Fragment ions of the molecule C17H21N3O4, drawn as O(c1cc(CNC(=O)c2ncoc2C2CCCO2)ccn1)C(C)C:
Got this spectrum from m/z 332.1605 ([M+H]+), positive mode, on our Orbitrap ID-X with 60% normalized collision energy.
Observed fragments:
	120.044 / 100 (C7H6NO+)
	111.044 / 64
	65.038 / 56
	82.065 / 47 (C5H8N+)
	138.055 / 38 (C7H8NO2+)
	114.018 / 37
	148.039 / 35 (C8H6NO2+)
	92.049 / 32 (C6H6N+)
	110.060 / 30 (C6H8NO+)
	93.033 / 26 (C6H5O+)
	166.050 / 25 (C8H8NO3+)
	80.049 / 24 (C5H6N+)
	67.054 / 21
	96.008 / 17 (C4H2NO2+)
	108.044 / 15 (C6H6NO+)
	184.060 / 14
